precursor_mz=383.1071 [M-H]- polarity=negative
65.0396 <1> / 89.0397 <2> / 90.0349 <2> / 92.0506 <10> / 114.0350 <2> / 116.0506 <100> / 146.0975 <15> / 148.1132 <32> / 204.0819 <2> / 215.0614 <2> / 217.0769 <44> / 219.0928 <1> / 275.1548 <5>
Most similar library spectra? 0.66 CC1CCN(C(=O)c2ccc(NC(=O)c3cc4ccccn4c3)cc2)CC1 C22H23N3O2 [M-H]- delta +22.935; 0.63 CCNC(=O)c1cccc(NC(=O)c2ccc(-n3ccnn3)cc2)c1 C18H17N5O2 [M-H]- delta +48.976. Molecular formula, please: C20H20N2O4S. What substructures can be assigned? carboxylic acid, aniline nitrogen, sulfonamide, benzene ring, pyridine. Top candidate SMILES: c1ccc(S(=O)(=O)N(CCCC)c2ccccc2C(=O)O)c2ncccc12. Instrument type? Orbitrap ID-X, MSn scans merged into one pseudo-MS2. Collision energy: stepped or merged NCE 20/30/40/60.
